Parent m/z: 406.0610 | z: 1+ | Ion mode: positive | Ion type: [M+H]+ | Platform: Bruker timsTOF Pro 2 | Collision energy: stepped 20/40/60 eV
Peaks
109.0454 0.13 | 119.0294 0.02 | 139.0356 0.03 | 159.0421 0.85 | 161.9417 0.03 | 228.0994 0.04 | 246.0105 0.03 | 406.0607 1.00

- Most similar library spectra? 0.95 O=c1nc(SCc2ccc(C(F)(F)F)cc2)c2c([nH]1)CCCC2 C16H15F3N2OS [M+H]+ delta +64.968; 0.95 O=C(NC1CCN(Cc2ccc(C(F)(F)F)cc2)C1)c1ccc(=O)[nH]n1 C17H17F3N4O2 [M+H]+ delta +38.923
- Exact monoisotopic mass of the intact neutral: 405.0526
- Best-fit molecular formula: C16H15ClF3N3O2S
- What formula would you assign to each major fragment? 228.0994 C12H13F3N+, 159.0421 C8H6F3+, 109.0454 C7H6F+
- Resolved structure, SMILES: O=C(NC1CCN(Cc2ccc(C(F)(F)F)cc2)C1)c1snc(O)c1Cl
- Molecule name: 4-chloro-3-hydroxy-N-(1-{[4-(trifluoromethyl)phenyl]methyl}pyrrolidin-3-yl)-1,2-thiazole-5-carboxamide
